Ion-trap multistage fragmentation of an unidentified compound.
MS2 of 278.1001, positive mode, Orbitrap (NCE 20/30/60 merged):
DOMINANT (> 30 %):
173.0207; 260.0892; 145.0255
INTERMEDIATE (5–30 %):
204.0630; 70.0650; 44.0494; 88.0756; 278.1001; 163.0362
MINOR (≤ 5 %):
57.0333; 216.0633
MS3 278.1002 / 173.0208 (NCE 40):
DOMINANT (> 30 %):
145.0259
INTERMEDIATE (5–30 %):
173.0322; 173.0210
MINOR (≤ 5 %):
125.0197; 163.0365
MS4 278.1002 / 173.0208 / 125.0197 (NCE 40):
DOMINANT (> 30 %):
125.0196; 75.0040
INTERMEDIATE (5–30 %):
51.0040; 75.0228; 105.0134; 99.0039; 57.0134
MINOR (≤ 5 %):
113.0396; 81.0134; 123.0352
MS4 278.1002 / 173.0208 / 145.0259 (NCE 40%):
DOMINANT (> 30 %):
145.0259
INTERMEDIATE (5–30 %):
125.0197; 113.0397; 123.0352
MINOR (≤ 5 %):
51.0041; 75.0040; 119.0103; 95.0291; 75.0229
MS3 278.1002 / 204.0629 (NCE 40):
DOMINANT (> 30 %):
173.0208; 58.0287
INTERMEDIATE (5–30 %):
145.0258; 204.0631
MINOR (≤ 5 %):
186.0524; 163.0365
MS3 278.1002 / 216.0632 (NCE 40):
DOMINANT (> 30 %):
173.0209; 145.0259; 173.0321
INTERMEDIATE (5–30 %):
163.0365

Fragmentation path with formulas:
C12H15F3NO3+, minus C4H11NO2 gives C8H4F3O+, minus CHFO gives C7H3F2+
C12H15F3NO3+, minus C4H11NO2 gives C8H4F3O+, minus CO gives C7H4F3+
C12H15F3NO3+, minus C3H6O2 gives C9H9F3NO+
C12H15F3NO3+, minus C2H6O2 gives C10H9F3NO+
ADDUCT: [M+H]+
FORMULA: C12H14F3NO3
SMILES: C(O)C(O)CN(C)C(=O)c1ccc(C(F)F)c(F)c1
